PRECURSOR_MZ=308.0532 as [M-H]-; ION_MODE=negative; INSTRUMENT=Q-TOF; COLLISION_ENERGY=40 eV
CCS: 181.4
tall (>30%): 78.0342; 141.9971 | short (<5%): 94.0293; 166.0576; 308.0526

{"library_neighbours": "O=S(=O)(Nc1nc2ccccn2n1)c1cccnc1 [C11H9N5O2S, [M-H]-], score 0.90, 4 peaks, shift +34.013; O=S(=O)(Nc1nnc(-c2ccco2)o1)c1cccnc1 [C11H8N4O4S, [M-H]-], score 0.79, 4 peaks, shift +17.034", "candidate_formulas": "C13H15N3O2S2 (-0.3 ppm), C13H10ClF2N5 (+3.9 ppm), C10H13F6NOS (-5.6 ppm), C9H16Cl2F3N3O (-5.7 ppm), C9H15N3O7S (-8.4 ppm); 68 CHNOPSFCl formulas within 10 ppm", "formula": "C13H15N3O2S2", "precursor_ion": "C13H14N3O2S2-", "rdbe": "8", "smiles": "n1cccc(S(=O)(=O)Nc2nc3c(s2)CCCCC3)c1"}
